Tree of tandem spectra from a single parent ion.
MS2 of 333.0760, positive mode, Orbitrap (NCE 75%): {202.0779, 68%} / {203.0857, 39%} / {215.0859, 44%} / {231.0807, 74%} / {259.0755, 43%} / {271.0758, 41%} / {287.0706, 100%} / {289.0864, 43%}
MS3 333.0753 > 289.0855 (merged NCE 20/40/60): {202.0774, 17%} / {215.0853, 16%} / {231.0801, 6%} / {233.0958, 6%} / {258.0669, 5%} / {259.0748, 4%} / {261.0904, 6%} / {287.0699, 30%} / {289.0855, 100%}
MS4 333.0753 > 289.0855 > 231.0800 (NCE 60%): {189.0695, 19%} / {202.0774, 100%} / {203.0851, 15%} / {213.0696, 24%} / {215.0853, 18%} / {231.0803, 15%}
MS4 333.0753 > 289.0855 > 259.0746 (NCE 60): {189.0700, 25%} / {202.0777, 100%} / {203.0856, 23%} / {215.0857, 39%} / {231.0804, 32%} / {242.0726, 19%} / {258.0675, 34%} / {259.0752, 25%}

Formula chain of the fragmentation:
C20H13O5+ -(CO2)-> C19H13O3+ -(C2H2O2)-> C17H11O+
C20H13O5+ -(CO2)-> C19H13O3+ -(CH2O)-> C18H11O2+
- Adduct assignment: [M+H]+
- Write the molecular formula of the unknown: C20H12O5
- Structure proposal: O=C1OC2(c3ccc(O)cc3Oc3cc(O)ccc32)c2ccccc21
- Name: fluorescein
